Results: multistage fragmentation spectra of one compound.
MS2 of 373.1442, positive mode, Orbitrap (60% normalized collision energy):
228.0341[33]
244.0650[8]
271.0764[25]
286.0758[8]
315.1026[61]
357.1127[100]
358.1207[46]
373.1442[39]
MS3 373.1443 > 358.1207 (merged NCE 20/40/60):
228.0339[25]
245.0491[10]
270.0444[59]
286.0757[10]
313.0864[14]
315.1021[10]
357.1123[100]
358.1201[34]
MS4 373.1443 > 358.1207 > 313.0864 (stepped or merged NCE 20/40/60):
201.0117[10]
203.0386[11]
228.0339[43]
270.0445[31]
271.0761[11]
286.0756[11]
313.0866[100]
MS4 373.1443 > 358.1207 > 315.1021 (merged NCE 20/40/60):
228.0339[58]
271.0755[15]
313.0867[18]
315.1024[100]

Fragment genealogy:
C17H21N6O2S+ -(CH3)-> C16H18N6O2S+ -(C2H5O)-> C14H13N6OS+
C17H21N6O2S+ -(CH3)-> C16H18N6O2S+ -(C2H3O)-> C14H15N6OS+
Precursor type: [M+H]+. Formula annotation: C17H20N6O2S. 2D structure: CC(C)(O)c1cc2nc(-c3cnc(N)nc3)nc(N3CCOCC3)c2s1.
